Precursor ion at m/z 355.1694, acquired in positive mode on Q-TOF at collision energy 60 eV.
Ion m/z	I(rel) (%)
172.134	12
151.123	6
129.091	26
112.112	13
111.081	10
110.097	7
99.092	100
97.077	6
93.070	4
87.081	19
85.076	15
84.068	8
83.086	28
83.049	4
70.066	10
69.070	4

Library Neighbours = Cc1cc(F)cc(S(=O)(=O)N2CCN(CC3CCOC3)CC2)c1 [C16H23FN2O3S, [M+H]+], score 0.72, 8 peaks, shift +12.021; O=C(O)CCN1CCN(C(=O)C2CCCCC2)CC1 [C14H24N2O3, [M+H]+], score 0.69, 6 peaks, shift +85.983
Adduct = [M+H]+
Neutral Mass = 354.1613
Formula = C17H26N2O4S
Smiles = CC(C)(CCN1CCN(S(=O)(=O)c2ccccc2)CC1)CC(=O)O
